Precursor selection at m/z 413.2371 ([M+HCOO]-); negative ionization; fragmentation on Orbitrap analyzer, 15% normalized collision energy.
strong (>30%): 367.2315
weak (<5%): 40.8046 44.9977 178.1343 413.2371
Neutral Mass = 368.2388
Formula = C19H30F2N4O
Groups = urea; pyrazole
Smiles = Cc1cn(C2CCCCC2)nc1NC(=O)NC(C)C1CCC(F)(F)CC1
